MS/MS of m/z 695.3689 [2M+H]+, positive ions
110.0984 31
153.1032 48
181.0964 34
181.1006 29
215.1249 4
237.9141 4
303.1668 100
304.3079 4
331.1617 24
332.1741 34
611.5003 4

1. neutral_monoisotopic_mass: 347.1821
2. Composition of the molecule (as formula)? C16H24F3N3O2
3. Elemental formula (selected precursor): C32H49F6N6O4+
4. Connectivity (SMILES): C1CCC2(C(N)=O)CN(C(=O)NC(C3CCCC3)C(F)(F)F)CC12
5. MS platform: Bruker timsTOF Pro 2
6. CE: 60 eV
7. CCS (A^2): 253.8
